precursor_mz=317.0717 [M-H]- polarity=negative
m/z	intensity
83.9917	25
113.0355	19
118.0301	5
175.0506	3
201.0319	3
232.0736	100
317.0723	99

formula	C14H14N4O3S
smiles	CNC(=O)CNC(=O)c1cccc(NC(=O)c2cscn2)c1
instrument	Bruker timsTOF Pro 2
collision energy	20/40/60 eV combined
ccs	173.3
